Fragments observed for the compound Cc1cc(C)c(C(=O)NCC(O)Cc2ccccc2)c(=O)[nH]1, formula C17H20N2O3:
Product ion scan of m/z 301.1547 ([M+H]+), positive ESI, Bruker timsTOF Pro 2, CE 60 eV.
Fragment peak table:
m/z & 相対強度 \\
77.040 & 112 \\
78.035 & 38 \\
91.055 & 98 \\
93.058 & 210 \\
94.066 & 970 \\
115.055 & 70 \\
122.061 & 54 \\
150.056 & 1000 \\
CCS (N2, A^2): 171.5
